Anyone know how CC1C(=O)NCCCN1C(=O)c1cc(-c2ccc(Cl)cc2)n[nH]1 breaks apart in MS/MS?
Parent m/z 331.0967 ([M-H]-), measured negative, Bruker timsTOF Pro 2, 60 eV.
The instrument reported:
strong (>30%): 134.036 [C6H4N3O-] 140.038 [C9H4N2-] 177.023 [C9H6ClN2-] 202.017 [C10H5ClN3-]
medium (5-30%): 65.014 [C3HN2-] 174.996 204.009 209.059
